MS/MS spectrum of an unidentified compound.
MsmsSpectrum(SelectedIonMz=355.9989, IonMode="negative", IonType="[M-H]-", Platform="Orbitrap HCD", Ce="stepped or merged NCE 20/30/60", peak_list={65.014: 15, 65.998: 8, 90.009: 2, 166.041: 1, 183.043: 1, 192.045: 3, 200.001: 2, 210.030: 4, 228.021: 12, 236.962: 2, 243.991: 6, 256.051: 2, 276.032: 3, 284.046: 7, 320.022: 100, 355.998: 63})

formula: C17H9Cl2N3O2
smiles: N#CC(=C(O)c1ccc(Cl)cc1Cl)c1nc2ccccc2c(=O)[nH]1
name: Ciliobrevin A
